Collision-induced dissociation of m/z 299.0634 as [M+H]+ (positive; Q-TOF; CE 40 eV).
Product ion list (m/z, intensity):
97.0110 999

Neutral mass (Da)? 298.0558. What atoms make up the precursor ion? C11H15N4O2S2+. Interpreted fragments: 97.0110 C5H5S+. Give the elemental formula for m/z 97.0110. C5H5S+. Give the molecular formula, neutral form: C11H14N4O2S2. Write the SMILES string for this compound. O=S(=O)(NCc1cn(Cc2cccs2)nn1)C1CC1.
